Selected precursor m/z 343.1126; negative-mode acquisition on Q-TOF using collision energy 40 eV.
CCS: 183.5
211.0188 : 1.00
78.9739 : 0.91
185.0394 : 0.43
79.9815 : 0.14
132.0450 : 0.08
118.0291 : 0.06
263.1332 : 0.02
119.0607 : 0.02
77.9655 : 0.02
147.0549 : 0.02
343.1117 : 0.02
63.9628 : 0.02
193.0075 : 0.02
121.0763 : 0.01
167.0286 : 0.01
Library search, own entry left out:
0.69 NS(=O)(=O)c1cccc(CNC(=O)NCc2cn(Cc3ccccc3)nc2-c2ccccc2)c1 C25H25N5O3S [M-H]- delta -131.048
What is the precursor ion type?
[M-H]-
Candidate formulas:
C18H17F5O (-0.2 ppm), C18H20N2O3S (+1.2 ppm), C19H21O4P (+6.2 ppm), C17H23Cl2FN2 (-6.8 ppm); 81 CHNOPSFCl formulas within 10 ppm
Formula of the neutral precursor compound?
C18H20N2O3S
Compound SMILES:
NS(=O)(=O)Cc1cccc(NC(=O)C2CCCc3ccccc32)c1
Chemical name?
N-[3-(sulfamoylmethyl)phenyl]-1,2,3,4-tetrahydronaphthalene-1-carboxamide
